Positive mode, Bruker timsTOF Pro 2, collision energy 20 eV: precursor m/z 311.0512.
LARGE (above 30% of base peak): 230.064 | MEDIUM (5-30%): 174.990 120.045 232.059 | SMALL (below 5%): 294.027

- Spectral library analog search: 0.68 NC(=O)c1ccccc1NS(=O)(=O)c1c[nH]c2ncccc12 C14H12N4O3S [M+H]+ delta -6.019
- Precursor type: [M+H]+
- Which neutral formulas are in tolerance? C13H14N2O3S2 (-2.1 ppm), C13H6N6O4 (-3.6 ppm), C11H5F3N6O2 (+4.2 ppm), C9H17ClF2O5S (-4.5 ppm), C11H15ClO8 (-5.2 ppm); 84 CHNOPSFCl formulas within 10 ppm
- Elemental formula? C13H14N2O3S2
- MS2 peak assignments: 294.027 C13H12NO3S2+; 174.990 C6H7O2S2+; 120.045 C7H6NO+
- Which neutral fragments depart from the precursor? H3N (ammonia) to 294.027
- Candidate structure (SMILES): Cc1cc(S(=O)(=O)Nc2ccccc2C(N)=O)c(C)s1
